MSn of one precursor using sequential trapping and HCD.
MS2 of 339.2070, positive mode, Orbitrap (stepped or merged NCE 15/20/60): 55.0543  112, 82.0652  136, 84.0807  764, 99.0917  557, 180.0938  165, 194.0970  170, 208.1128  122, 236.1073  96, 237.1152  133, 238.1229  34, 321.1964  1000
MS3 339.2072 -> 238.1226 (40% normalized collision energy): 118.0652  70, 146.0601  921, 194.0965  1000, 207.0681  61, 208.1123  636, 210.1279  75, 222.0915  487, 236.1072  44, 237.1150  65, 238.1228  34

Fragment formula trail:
C21H27N2O2+ -(C5H11NO)-> C16H16NO+
adduct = [M+H]+
formula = C21H26N2O2
smiles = Cc1cccc(C(O)(C(=O)NN2CCCCC2)c2cccc(C)c2)c1
